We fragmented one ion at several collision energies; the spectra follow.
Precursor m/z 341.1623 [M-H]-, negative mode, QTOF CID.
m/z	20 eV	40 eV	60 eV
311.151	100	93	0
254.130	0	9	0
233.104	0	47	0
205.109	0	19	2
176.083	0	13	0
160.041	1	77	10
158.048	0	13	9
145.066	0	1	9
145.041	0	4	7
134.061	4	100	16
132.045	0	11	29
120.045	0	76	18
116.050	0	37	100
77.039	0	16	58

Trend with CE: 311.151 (C17H19N4O2-) dominant early, 116.050 (C8H6N-) dominant late.
fragments	311.151 C17H19N4O2-, 233.104 C11H13N4O2-, 205.109 C10H13N4O-, 176.083 C9H10N3O-, 160.041 C9H6NO2-, 158.048 C9H6N2O-, 134.061 C8H8NO-, 132.045 C8H6NO-
formula	C18H22N4O3
smiles	CN(C)c1ncccc1CNC(=O)C(CO)NC(=O)c1ccccc1
